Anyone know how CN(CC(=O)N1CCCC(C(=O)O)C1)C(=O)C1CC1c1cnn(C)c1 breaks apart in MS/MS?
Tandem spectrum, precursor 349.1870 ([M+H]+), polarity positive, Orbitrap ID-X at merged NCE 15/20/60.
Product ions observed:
80.0498 7
94.0655 8
95.0606 3
104.0499 2
108.0448 5
121.0766 34
122.0606 3
149.0713 51
192.1133 4
220.1083 100
